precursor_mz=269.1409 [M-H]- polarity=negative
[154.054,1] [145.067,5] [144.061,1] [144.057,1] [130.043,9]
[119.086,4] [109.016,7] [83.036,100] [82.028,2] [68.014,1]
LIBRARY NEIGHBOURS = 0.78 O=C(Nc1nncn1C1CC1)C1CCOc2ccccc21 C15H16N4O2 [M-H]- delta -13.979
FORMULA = C15H18N4O
FRAGMENTS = 145.067 C10H9O-; 119.086 C9H11-; 109.016 C3HN4O-; 83.036 C2H3N4-
NAME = N-(4-cyclopropyl-4H-1,2,4-triazol-3-yl)-2-(2,5-dimethylphenyl)acetamide
SMILES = Cc1ccc(C)c(CC(=O)Nc2nncn2C2CC2)c1
INSTRUMENT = Bruker timsTOF Pro 2
COLLISION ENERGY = 60 eV
CCS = 166.9
